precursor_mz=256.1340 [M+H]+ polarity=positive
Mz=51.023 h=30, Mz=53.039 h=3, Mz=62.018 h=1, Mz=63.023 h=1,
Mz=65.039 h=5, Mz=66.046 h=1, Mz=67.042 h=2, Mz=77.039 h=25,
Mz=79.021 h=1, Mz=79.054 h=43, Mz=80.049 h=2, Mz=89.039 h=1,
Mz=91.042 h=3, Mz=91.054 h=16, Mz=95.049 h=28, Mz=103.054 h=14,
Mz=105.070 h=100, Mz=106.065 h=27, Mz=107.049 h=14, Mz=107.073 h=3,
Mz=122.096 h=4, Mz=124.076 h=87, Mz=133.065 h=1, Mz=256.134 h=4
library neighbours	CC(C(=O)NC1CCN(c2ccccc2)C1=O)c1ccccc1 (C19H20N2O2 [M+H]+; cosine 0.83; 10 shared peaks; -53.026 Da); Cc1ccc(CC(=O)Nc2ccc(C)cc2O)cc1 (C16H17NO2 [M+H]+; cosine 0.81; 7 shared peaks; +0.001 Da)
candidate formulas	C8H19ClFN5O (+2.0 ppm), C16H17NO2 (+3.1 ppm), C6H18FN7OS (-4.1 ppm), C6H15F2N7O2 (+4.7 ppm); 9 CHNOPSFCl formulas within 5 ppm
formula	C16H17NO2
precursor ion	C16H18NO2+
smiles	Cc1ccc(O)c(NC(=O)CCc2ccccc2)c1
instrument	Orbitrap ID-X, MSn scans merged into one pseudo-MS2
collision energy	merged NCE 20/30/40/60
